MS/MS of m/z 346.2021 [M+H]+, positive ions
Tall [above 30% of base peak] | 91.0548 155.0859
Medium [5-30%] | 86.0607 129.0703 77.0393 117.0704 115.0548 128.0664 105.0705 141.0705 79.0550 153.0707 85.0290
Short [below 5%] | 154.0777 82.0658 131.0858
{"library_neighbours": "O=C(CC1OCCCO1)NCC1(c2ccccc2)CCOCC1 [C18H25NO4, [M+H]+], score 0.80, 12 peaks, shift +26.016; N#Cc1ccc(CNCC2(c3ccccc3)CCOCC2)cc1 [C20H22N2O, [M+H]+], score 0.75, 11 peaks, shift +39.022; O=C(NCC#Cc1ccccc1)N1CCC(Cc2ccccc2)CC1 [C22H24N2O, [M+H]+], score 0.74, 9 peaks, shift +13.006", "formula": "C20H27NO4", "precursor_ion": "C20H28NO4+", "fragments": "155.0859 C12H11+, 129.0703 C10H9+, 91.0548 C7H7+, 86.0607 C4H8NO+, 77.0393 C6H5+", "smiles": "C1(c2ccccc2)CCC(CC(=O)N2CCOC(CC(=O)O)C2)CC1", "instrument": "Bruker timsTOF Pro 2", "collision_energy": "60 eV", "ccs": "189.3"}
